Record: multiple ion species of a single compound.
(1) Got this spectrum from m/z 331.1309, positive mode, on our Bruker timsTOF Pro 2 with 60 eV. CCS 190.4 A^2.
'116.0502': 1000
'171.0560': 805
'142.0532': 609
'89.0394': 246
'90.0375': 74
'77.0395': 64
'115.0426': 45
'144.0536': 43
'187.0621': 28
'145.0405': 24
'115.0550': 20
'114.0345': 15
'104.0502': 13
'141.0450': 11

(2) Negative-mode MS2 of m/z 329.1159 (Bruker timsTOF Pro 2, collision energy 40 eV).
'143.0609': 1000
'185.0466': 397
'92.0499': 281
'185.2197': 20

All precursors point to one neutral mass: 330.1236 from 331.1309 as [M+H]+, 330.1232 from 329.1159 as [M-H]-.
formula: C18H14N6O
fragments: from the [M-H]- precursor, 185.0466 C9H5N4O-; 143.0609 C9H7N2-; 92.0499 C6H6N-
smiles: O=C(Nc1cccc(-c2nnc[nH]2)c1)c1ccn(-c2ccccc2)n1
